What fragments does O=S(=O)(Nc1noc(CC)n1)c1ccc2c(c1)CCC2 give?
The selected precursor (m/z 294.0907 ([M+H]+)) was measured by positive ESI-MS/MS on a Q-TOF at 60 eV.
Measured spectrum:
(77.0392, 2)[C6H5+]  (91.0549, 69)[C7H7+]  (105.0707, 2)[C8H9+]  (115.0551, 100)[C9H7+]  (117.0707, 21)[C9H9+]
(119.0597, 2)  (130.0657, 3)  (146.0722, 12)
Ion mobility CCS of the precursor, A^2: 168.4
